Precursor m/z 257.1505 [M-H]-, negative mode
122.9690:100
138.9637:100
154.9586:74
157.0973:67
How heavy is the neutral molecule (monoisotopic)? 258.1580. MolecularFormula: C12H22N2O4. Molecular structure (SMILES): CC(C(=O)O)N1CCN(C(=O)OC(C)(C)C)CC1. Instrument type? Orbitrap ID-X. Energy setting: NCE 60%.
